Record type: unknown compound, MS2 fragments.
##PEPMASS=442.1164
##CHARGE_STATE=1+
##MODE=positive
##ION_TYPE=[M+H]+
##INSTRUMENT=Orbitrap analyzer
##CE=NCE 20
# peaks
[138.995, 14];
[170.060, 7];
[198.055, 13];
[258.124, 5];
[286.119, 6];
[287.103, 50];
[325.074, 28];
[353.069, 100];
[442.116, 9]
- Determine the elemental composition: C22H20ClN3O5
- Molecular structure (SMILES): c1(Cl)ccc(C(=O)NC(Cc2cc(=O)[nH]c3ccccc23)C(=O)NC(C)C(=O)O)cc1
